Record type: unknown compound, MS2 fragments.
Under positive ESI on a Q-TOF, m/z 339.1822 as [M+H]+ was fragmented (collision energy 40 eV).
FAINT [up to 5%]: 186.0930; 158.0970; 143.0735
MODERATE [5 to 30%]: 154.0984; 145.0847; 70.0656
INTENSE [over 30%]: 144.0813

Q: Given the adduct [M+H]+, what is the neutral mass? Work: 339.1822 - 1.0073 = 338.1749 Da.
Mass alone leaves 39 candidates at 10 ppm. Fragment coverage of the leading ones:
C16H23FN4O3 -1.5 ppm, 100%
C19H22N4O2 +1.9 ppm, 100%
C17H27N2O3P -3.0 ppm, 100%
C9H20F2N10O2 +3.1 ppm, 100%
Result: C19H22N4O2 (+1.9 ppm, RDBE 11). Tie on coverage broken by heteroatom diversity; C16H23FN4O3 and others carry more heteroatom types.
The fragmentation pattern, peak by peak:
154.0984 C7H12N3O+, loss of C12H11NO
144.0813 C10H10N+, loss of C9H13N3O2
70.0656 C4H8N+, loss of C15H15N3O2; pyrrolinium (proline/pyrrolidine immonium)
Q: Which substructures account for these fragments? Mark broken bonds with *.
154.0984 *N1CCCC1c1noc(C)n1
144.0813 *Cc1c[nH]c2c(C)cccc12
70.0656 *C1CCCN1*
Answer: 1-[2-(5-methyl-1,2,4-oxadiazol-3-yl)pyrrolidin-1-yl]-3-(7-methyl-1H-indol-3-yl)propan-1-one; C19H22N4O2; Cc1nc(C2CCCN2C(=O)CCc2c[nH]c3c(C)cccc23)no1
